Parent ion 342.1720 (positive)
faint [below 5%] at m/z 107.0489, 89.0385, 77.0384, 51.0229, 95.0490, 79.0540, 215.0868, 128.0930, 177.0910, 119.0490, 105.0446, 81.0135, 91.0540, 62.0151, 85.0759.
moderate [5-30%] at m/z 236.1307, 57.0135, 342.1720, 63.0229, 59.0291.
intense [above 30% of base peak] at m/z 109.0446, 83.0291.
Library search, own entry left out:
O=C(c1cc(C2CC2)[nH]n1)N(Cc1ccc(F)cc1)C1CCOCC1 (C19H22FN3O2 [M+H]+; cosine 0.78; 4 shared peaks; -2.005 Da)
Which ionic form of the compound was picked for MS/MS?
[M+H]+
Formulas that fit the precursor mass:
C11H28N5O3PS (-0.9 ppm), C18H20FN5O (-1.4 ppm), C10H22ClF2N9 (-2.2 ppm), C20H24ClN3 (-3.4 ppm); 19 CHNOPSFCl formulas within 5 ppm
Top-ranked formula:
C18H20FN5O
Proposed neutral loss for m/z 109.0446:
C11H15N5O
Diagnostic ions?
109.0446 = fluorobenzyl, 77.0384 = phenyl
Structure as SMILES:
CCCn1nnnc1NCc1ccccc1OCc1ccc(F)cc1
Instrument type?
Orbitrap ID-X, MSn scans merged into one pseudo-MS2
CE:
merged NCE 20/30/40/60
